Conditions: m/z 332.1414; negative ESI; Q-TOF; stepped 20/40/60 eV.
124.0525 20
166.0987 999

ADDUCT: [M-H]-
CANDIDATE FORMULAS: C17H20FN3O3 (-0.6 ppm), C19H24ClNO2 (-2.6 ppm), C12H23F4N3OS (-3.4 ppm); 47 CHNOPSFCl formulas within 10 ppm
FORMULA: C17H20FN3O3
PRECURSOR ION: C17H19FN3O3-
FRAGMENTS: 166.0987 C8H12N3O-
SMILES: Cc1nn(C(C)C)cc1C(=O)NCC(C(=O)O)c1ccc(F)cc1
